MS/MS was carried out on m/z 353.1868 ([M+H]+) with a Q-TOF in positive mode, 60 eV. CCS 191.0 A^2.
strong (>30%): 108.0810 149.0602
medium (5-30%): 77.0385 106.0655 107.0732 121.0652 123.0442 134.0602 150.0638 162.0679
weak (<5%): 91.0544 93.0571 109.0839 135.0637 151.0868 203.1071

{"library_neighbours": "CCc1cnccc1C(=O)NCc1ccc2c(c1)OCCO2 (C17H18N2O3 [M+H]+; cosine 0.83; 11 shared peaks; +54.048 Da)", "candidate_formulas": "C18H25FN2O4 (-0.9 ppm), C21H24N2O3 (+2.4 ppm), C16H24F4N2O2 (+6.1 ppm), C26H24O (-9.1 ppm); 48 CHNOPSFCl formulas within 10 ppm", "formula": "C21H24N2O3", "smiles": "Cc1cnccc1CC(=O)NC1(c2ccc3c(c2)OCCO3)CCCC1"}
